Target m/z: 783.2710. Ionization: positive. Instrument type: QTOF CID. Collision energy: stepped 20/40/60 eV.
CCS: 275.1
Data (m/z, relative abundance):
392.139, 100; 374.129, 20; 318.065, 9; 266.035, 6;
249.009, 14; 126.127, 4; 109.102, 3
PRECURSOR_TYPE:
[2M+H]+
Give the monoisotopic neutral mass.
391.1314
Formula:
C17H21N5O4S
Elemental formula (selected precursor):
C34H43N10O8S2+
Write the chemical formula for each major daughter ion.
126.127 C8H16N+
Can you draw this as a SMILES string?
CC1(C)CC(NC(=O)c2ccc3c(c2)S(=O)(=O)Nc2ncnn2-3)C(C)(C)O1
